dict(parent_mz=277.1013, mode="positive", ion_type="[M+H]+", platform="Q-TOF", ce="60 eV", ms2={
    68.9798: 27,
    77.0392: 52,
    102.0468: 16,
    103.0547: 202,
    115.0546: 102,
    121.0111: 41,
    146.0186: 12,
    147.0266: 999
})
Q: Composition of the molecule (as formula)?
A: C14H16N2O2S
Q: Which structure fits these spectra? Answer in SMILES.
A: O=C(NCc1cc2ccccc2s1)NC1CC(O)C1
Q: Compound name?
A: 1-[(1-benzothiophen-2-yl)methyl]-3-[(1s,3s)-3-hydroxycyclobutyl]urea
